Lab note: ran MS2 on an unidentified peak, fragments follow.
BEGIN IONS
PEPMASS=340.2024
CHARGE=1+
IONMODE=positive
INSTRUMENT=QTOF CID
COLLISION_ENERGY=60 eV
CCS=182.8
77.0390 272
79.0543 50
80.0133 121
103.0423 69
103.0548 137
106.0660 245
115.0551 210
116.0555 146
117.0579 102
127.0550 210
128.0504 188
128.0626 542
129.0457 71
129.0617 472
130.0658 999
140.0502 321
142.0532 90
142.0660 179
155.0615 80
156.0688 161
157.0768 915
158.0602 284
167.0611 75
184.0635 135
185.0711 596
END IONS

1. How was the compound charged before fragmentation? [M+H]+
2. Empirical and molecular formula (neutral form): C20H25N3O2
3. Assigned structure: CC1CC1CN(C(=O)Cn1nc(-c2ccccc2)ccc1=O)C(C)C
